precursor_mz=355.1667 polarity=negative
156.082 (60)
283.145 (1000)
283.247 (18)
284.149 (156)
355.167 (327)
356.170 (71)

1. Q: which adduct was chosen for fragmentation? [M-H]-
2. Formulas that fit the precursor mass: C20H24N2O4 (+1.0 ppm), C15H27F3N2O2S (-1.6 ppm), C12H28N4O6S (+2.9 ppm); 60 CHNOPSFCl formulas within 10 ppm
3. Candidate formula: C20H24N2O4
4. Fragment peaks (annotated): 283.145 C17H19N2O2-; 156.082 C11H10N-
5. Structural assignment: Cn1c(C(=O)N(CCC(=O)O)C2CCOCC2)ccc1-c1ccccc1
6. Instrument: Bruker timsTOF Pro 2
7. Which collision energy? 20 eV
8. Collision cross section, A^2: 190.4
